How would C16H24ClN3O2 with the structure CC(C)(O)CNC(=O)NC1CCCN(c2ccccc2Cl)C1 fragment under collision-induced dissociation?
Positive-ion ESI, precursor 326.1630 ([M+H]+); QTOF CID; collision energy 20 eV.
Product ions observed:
# large, > 30 %
326.1632; 237.0794
# medium, 5–30 %
308.1533; 211.1005; 194.0736
CCS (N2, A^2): 176.0
